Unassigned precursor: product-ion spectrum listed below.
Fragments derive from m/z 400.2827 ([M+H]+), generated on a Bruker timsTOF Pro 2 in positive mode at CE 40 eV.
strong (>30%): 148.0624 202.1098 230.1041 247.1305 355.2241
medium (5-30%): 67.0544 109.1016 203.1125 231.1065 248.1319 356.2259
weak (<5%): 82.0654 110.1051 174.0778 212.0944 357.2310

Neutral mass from [M+H]+: 400.2827 - 1.0073 = 399.2754 Da.
Neutral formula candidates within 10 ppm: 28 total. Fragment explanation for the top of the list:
C18H34FN7O2 -0.9 ppm, 50%
C21H33N7O +1.9 ppm, 84%
C21H41N3S2 +3.1 ppm, 61%
C16H33F4N7 +5.2 ppm, 49%
C20H37N3O5 +5.3 ppm, 62%
Taking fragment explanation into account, C21H33N7O ranks highest (+1.9 ppm; RDBE 9).
Fragment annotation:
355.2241 C19H27N6O+, loss of dimethylamine or ethylamine (C2H7N)
247.1305 C11H15N6O+, loss of C10H19N
230.1041 C11H12N5O+, loss of C10H22N2
202.1098 C10H12N5+, loss of C11H22N2O
148.0624 C6H6N5+, loss of C15H28N2O
Fragment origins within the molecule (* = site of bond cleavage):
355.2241 *C1(CNC(=O)C2CCN(c3ccc4nncn4n3)CC2)CCCCCC1
247.1305 *NC(=O)C1CCN(c2ccc3nncn3n2)CC1
230.1041 *C(=O)C1CCN(c2ccc3nncn3n2)CC1
202.1098 *C1CCN(c2ccc3nncn3n2)CC1
ID: CN(C)C1(CNC(=O)C2CCN(c3ccc4nncn4n3)CC2)CCCCCC1  FORMULA: C21H33N7O
